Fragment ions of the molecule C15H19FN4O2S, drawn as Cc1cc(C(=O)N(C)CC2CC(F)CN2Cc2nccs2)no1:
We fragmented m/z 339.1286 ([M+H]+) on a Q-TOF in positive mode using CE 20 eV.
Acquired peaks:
Ion at 94.066, int. 2 "C6H8N+"
Ion at 179.064, int. 4
Ion at 199.071, int. 50 "C9H12FN2S+"
Ion at 211.088, int. 5 "C10H12FN2O2+"
Ion at 224.120, int. 4 "C11H15FN3O+"
Ion at 234.125, int. 3 "C12H16N3O2+"
Ion at 254.131, int. 55 "C12H17FN3O2+"
Ion at 319.123, int. 4 "C15H19N4O2S+"
Ion at 339.129, int. 100 "C15H20FN4O2S+"
